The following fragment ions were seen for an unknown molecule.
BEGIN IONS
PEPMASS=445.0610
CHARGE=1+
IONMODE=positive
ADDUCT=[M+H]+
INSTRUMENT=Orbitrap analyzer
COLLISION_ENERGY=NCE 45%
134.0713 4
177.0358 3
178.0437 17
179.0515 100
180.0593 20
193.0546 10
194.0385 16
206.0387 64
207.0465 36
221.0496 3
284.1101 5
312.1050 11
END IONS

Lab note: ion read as [M+H]+, so M = 445.0610 - 1.0073 = 444.0537 Da.
Within 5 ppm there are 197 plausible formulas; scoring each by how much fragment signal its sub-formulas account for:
C17H15F3N4O3S2 -0.1 ppm, 100%
C16H18Cl2N6O3S -0.2 ppm, 100%
C11H14F6N4O6S -0.2 ppm, 100%
C12H21N4O8PS2 -0.3 ppm, 100%
Both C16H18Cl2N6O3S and C17H15F3N4O3S2 rationalize the MS/MS pattern to the same extent, and the correct formula is C17H15F3N4O3S2 (-0.1 ppm, RDBE 11).
Which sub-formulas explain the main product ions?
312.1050 C16H16N4OS+, loss of CF3O2S
221.0496 C9H9N4OS+, loss of C8H7F3O2S
206.0387 C9H8N3OS+, loss of C8H8F3NO2S
194.0385 C8H8N3OS+, loss of C9H8F3NO2S
180.0593 C8H10N3S+, loss of C9H6F3NO3S
Explained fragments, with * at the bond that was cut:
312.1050 *c1ccc(CNC(=O)c2sc3nnc(C)c(C)c3c2N)cc1
221.0496 *NC(=O)c1sc2nnc(C)c(C)c2c1N
206.0387 *C(=O)c1sc2nnc(C)c(C)c2c1N
180.0593 *c1sc2nnc(C)c(C)c2c1N
Formula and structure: C17H15F3N4O3S2; Cc1nnc2sc(C(=O)NCc3ccc(S(=O)(=O)C(F)(F)F)cc3)c(N)c2c1C
